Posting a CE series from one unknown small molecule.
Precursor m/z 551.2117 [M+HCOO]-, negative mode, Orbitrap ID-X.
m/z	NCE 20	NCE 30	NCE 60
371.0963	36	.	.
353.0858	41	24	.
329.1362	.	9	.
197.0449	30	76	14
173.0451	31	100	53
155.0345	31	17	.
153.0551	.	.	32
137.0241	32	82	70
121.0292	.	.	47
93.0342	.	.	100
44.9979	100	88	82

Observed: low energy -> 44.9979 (CHO2-) base peak; high energy -> 93.0342 (C6H5O-) base peak.
fragments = 153.0551 C8H9O3-; 121.0292 C7H5O2-; 93.0342 C6H5O-; 44.9979 CHO2-
formula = C26H34O10
class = Phenylpropanoids and polyketides > 2-arylbenzofuran flavonoids
smiles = COc1cc(C2Oc3c(OC)cc(CCCO)cc3C2CO)ccc1OC1OC(C)C(O)C(O)C1O
name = Icariside E4
